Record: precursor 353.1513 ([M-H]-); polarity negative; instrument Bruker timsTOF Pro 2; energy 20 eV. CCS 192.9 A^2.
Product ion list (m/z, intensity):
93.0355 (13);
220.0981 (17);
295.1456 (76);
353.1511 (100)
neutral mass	354.1580
formula	C20H22N2O4
smiles	O=C(COc1ccccc1)Nc1ccc(CC(=O)N2CCOCC2)cc1
